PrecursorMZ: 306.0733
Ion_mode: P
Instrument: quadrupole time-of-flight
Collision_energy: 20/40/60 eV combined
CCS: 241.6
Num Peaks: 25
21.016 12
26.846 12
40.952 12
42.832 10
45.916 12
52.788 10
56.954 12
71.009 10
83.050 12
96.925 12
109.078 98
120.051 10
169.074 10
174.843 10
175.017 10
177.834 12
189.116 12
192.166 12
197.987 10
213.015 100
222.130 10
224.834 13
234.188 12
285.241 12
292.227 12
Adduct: [M+H]+
Neutral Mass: 305.0657
Formula: C14H15N3OS2
Smiles: CC(Sc1nnc(C2CC2)s1)C(=O)Nc1ccccc1
